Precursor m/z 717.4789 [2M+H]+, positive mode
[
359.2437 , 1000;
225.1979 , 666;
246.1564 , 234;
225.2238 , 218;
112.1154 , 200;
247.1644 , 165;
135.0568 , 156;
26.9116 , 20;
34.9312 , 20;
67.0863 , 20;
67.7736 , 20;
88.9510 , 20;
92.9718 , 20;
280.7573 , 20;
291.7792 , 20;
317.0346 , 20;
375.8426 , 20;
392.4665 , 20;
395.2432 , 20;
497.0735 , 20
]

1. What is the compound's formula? C20H30N4O2
2. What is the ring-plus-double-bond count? 8
3. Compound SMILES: CC1(CC(=O)NC2CCN(C(=O)c3c[nH]c(C4CC4)n3)CC2(C)C)CC1
4. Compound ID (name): N-[1-(2-cyclopropyl-1H-imidazole-4-carbonyl)-3,3-dimethylpiperidin-4-yl]-2-(1-methylcyclopropyl)acetamide
5. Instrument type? Bruker timsTOF Pro 2
6. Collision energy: 60 eV
7. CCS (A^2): 276.2
